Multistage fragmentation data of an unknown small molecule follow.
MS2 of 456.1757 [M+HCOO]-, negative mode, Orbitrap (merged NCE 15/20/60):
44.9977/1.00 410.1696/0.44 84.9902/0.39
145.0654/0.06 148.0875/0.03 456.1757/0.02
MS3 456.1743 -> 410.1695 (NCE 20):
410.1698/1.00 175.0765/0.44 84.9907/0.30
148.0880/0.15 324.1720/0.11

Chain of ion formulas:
C21H25F3N3O5- -(CH2O2)-> C20H23F3N3O3-
What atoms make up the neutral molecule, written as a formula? C20H24F3N3O3
What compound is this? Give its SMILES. Cc1c(CCC(=O)NC2(c3cccc(OC(F)(F)F)c3)CCOCC2)cnn1C
